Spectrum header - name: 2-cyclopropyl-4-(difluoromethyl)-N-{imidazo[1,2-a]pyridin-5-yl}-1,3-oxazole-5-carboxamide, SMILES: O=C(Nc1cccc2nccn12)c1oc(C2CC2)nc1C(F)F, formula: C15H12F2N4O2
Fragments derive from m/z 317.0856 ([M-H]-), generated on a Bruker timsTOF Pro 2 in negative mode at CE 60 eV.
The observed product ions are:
65.998 / 6, 70.994 / 100, 89.998 / 14, 90.035 / 76 C6H4N-, 91.000 / 8, 92.014 / 7, 110.004 / 11 C5HFNO-, 110.042 / 3, 112.020 / 14 C5H3FNO-, 118.030 / 15 C7H4NO-, 136.020 / 13 C7H3FNO-, 138.036 / 33 C7H5FNO-
